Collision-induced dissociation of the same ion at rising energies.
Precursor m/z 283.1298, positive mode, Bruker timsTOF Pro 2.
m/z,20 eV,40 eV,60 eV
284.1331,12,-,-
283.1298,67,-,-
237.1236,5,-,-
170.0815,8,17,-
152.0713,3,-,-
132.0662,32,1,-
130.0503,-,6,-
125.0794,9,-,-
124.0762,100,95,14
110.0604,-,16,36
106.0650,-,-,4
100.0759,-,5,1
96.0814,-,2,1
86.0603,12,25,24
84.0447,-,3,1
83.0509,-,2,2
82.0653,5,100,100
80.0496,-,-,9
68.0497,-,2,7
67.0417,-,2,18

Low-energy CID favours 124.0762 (C7H10NO+), whereas high-energy CID favours 82.0653 (C5H8N+).
- Which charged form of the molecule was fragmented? [M+H]+
- Proposed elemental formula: C13H18N2O5
- Connectivity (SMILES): Cc1noc(C)c1C(C)C(=O)N1CCOCC1C(=O)O
